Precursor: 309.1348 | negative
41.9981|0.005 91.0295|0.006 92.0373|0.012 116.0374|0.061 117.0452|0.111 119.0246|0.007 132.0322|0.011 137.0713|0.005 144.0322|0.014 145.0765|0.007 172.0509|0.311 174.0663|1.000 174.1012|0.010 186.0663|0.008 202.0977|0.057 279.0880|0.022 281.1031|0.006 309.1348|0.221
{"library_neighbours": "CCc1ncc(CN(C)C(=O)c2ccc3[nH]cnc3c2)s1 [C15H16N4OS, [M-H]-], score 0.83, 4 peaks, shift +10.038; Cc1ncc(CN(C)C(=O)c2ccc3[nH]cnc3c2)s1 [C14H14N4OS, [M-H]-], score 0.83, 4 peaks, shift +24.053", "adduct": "[M-H]-", "neutral_mass": "310.1430", "formula": "C17H18N4O2", "fragments": "174.0663 C9H8N3O-; 172.0509 C9H6N3O-; 117.0452 C7H5N2-; 116.0374 C7H4N2-", "smiles": "CCOc1ncccc1CN(C)C(=O)c1ccc2nc[nH]c2c1", "name": "N-[(2-ETHOXYPYRIDIN-3-YL)METHYL]-N-METHYL-1H-1,3-BENZODIAZOLE-5-CARBOXAMIDE", "instrument": "Orbitrap ID-X", "collision_energy": "45% (normalized)"}
